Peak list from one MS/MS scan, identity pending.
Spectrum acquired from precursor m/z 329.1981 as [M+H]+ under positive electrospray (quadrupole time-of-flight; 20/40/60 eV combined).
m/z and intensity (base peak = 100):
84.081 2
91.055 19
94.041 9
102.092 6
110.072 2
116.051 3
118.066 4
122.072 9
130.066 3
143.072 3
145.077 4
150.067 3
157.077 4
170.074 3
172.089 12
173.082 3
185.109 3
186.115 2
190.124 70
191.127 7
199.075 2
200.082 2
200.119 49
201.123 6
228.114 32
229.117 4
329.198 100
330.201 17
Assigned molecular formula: C18H24N4O2
What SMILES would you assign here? CCn1cc(NC(=O)C(c2ccccc2)N2CCC(O)CC2)cn1
